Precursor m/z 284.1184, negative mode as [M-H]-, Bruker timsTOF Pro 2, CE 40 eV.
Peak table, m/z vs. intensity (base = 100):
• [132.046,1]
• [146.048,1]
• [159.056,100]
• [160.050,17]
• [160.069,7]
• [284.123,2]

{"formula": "C16H16FN3O", "rdbe": "10", "groups": "secondary amine; benzene ring; imidazole; aryl fluoride", "smiles": "CC(NCc1ccc(F)cc1)c1ccc2[nH]c(=O)[nH]c2c1", "name": "5-(1-{[(4-fluorophenyl)methyl]amino}ethyl)-2,3-dihydro-1H-1,3-benzodiazol-2-one"}
